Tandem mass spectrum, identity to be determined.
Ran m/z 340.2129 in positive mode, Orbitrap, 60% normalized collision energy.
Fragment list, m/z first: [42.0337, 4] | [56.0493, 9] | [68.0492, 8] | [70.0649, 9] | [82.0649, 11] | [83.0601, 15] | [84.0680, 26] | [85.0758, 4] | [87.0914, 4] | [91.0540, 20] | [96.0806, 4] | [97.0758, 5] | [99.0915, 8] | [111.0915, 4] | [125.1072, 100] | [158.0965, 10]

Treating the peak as [M+H]+ leaves a neutral of 340.2129 - 1.0073 = 339.2056 Da.
Candidates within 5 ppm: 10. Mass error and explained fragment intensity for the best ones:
C19H25N5O -0.8 ppm, 100%
C14H25F4N5 +3.0 ppm, 88%
C16H26FN5O2 -4.2 ppm, 100%
Fragment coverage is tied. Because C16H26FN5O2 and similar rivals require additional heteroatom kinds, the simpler C19H25N5O is chosen (-0.8 ppm; RDBE 10).
Interpreting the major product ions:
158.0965 C11H12N+, loss of C8H14N4O
125.1072 C7H13N2+, loss of C12H13N3O
91.0540 C7H7+, loss of C12H19N5O; benzyl/tropylium
84.0680 C4H8N2+, loss of C15H18N3O
83.0601 C4H7N2+, loss of C15H19N3O
82.0649 C5H8N+, loss of C14H18N4O
70.0649 C4H8N+, loss of C15H18N4O; pyrrolinium (proline/pyrrolidine immonium)
Bond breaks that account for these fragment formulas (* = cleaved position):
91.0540 *C(*)c1ccccc1
84.0680 *N1CCNCC1
83.0601 *N1CCNCC1
Structure: O=C(C(c1ccccc1)n1cccn1)N1CCC(N2CCNCC2)C1 (C19H25N5O).
